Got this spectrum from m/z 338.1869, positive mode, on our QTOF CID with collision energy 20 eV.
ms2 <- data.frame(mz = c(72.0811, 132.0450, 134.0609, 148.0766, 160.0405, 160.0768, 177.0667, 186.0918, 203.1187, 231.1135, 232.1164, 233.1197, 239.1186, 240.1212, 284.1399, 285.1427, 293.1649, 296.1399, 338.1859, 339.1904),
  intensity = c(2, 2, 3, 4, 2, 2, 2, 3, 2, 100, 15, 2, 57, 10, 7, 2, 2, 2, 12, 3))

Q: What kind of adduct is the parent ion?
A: [M+H]+
Q: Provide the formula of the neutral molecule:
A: C20H23N3O2
Q: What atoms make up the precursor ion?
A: C20H24N3O2+
Q: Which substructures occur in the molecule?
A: amide; aniline nitrogen; benzene ring
Q: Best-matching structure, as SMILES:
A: CN(C(=O)c1cccc(NCC(=O)NCC2CC2)c1)c1ccccc1
